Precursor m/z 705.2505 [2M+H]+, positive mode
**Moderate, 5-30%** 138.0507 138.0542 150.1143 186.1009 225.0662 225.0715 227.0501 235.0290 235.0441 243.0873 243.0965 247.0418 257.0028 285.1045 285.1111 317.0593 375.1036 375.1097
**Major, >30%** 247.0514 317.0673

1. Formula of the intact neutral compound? C15H20N4O4S
2. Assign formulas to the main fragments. 317.0593 C15H13N2O4S+
3. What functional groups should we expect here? methoxy; aniline nitrogen; sulfonamide; benzene ring
4. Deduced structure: COC(C)c1noc(CN2CCCc3ccc(S(N)(=O)=O)cc32)n1
5. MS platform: Bruker timsTOF Pro 2
6. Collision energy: 60 eV
7. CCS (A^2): 244.8
